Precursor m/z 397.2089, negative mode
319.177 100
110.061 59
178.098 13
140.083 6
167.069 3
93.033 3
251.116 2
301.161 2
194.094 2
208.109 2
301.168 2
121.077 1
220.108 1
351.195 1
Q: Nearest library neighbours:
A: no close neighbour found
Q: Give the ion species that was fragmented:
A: [M+HCOO]-
Q: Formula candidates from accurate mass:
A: C17H28N4O4 (-1.0 ppm), C10H28N10O2S (-3.0 ppm), C14H29FN4O5 (-4.3 ppm), C16H33ClN2O4 (-6.2 ppm), C18H26F2N4O (+9.2 ppm); 29 CHNOPSFCl formulas within 10 ppm
Q: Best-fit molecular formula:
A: C17H28N4O4
Q: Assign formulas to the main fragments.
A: 319.177 C16H23N4O3-, 178.098 C9H12N3O-, 110.061 C6H8NO-
Q: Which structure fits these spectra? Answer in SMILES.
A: c1(=O)n(C)nc(C2CC(O)C(CNC(=O)CC3(OC)CCC3)C2)n1C
Q: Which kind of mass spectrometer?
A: Bruker timsTOF Pro 2
Q: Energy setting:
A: 40 eV
Q: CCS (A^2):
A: 200.3
